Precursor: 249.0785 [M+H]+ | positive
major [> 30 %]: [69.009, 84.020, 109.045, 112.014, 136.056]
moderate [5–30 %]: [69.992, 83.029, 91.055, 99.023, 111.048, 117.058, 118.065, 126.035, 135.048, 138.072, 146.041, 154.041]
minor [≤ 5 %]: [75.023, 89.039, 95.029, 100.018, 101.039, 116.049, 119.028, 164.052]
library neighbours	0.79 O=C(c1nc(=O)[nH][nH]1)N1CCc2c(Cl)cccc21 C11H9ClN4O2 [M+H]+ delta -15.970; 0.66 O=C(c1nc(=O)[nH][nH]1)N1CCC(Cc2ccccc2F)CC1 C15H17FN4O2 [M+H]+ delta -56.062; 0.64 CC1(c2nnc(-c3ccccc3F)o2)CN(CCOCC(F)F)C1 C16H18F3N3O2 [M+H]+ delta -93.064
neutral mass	248.0710
candidate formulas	C11H9FN4O2 (+1.1 ppm), C13H13ClN2O (-1.7 ppm), C5H15Cl2FN6 (-2.8 ppm), C11H18ClO2P (-8.3 ppm), C12H18Cl2O (-9.1 ppm); 22 CHNOPSFCl formulas within 10 ppm
formula	C11H9FN4O2
diagnostic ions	109.045 = fluorobenzyl; 91.055 = benzyl/tropylium
groups	amide; benzene ring; aryl fluoride
smiles	c1(=O)nc(C(=O)N2CCc3ccc(F)cc32)[nH][nH]1
instrument	Bruker timsTOF Pro 2
collision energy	60 eV
ccs	149.2
